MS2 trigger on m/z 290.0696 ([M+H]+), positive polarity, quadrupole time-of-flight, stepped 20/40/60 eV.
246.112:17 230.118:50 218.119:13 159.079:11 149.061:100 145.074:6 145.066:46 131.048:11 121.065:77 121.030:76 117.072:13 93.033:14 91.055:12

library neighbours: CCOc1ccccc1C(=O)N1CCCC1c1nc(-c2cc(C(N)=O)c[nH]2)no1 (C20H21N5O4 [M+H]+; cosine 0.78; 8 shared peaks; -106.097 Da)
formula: C11H15NO6S
groups: carboxylic acid, methoxy, sulfonamide, benzene ring
name: 3-methoxy-2-(2-methoxybenzenesulfonamido)propanoic acid
smiles: COCC(NS(=O)(=O)c1ccccc1OC)C(=O)O
